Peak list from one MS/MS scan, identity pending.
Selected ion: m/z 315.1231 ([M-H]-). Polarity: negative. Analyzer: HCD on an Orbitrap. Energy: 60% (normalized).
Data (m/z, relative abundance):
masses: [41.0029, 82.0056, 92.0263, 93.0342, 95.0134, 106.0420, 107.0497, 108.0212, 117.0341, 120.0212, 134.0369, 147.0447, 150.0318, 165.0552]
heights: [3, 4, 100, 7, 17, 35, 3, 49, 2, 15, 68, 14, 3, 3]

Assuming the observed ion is [M-H]-, M is 315.1231 + 1.0073 = 316.1304 Da.
Q: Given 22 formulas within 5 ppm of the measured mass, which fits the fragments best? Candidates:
C13H21ClN4O3 +0.5 ppm, 100%
C12H21N4O4P +1.1 ppm, 100%
C18H20O5 -2.2 ppm, 100%
Candidate C18H20O5 preferred (-2.2 ppm, RDBE 9); candidates such as C13H21ClN4O3 achieve the same coverage only with more heteroatom kinds.
Explained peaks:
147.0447 C9H7O2-, loss of C9H12O3
134.0369 C8H6O2-, loss of C10H13O3
120.0212 C7H4O2-, loss of C11H15O3
106.0420 C7H6O-, loss of C11H13O4
92.0263 C6H4O-, loss of C12H15O4
Classification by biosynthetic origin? Shikimates and Phenylpropanoids > Flavonoids
The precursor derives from Loureirin B (C18H20O5), SMILES COc1cc(OC)c(CCC(=O)c2ccc(O)cc2)c(OC)c1.
